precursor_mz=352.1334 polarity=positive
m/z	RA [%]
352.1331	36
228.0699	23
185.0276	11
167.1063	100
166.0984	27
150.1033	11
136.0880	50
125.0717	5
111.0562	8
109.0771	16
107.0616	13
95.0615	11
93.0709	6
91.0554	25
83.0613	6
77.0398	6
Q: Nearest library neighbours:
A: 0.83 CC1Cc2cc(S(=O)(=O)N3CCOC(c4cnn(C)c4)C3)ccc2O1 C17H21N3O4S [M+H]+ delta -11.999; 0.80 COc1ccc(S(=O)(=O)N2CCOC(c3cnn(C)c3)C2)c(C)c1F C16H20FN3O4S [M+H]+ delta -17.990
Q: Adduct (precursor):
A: [M+H]+
Q: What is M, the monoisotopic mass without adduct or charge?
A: 351.1253
Q: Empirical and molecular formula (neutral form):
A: C16H21N3O4S
Q: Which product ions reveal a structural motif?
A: 77.0398 = phenyl
Q: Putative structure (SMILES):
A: COc1ccc(C)cc1S(=O)(=O)N1CCOC(c2cnn(C)c2)C1
Q: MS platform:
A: Bruker timsTOF Pro 2
Q: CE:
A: stepped 20/40/60 eV
Q: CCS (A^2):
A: 183.2
